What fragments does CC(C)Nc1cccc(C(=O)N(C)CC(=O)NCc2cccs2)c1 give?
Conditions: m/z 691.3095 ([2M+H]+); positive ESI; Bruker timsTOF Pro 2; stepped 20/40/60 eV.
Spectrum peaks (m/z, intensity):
* 148.1121 <0.09>
* 162.0918 <0.51>
* 205.1338 <0.15>
* 233.1287 <1.00>
